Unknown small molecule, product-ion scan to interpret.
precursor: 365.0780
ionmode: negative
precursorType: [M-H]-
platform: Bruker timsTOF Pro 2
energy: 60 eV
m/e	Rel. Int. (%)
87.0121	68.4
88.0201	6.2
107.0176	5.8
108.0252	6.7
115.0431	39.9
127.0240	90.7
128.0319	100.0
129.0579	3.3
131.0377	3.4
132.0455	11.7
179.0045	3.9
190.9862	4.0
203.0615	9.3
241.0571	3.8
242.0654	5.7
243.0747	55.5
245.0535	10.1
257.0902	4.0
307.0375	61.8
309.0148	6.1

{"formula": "C17H16F2N2O3S", "groups": "amide; aniline nitrogen; sulfonamide; benzene ring; aryl fluoride", "smiles": "CC(=O)N1c2ccc(S(=O)(=O)Nc3cc(F)cc(F)c3)cc2CC1C"}
